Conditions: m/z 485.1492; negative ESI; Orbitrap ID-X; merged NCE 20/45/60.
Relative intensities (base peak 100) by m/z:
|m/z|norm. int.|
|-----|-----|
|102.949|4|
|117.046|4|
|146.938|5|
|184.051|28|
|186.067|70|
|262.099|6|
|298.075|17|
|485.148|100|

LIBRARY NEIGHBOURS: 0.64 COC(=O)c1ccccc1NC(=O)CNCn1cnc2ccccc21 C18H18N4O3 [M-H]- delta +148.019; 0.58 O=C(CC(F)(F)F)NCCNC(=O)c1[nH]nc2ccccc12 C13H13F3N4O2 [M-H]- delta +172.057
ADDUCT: [M-H]-
CANDIDATE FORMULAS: C23H27Cl2F3N4 (0.0 ppm), C16H20F6N8O3 (+0.5 ppm), C26H23ClN6O2 (-1.3 ppm); 190 CHNOPSFCl formulas within 5 ppm
FORMULA: C26H23ClN6O2
FRAGMENTS: 298.075 C16H13ClN3O-, 262.099 C16H12N3O-, 186.067 C10H8N3O-
CLASS: Benzenoids > Benzene and substituted derivatives > Anilides
NAME: Wander
SMILES: O=C(Nc1ccc(C2=NCCN2)cc1)c1ccc(C(=O)Nc2ccc(C3=NCCN3)cc2)c(Cl)c1
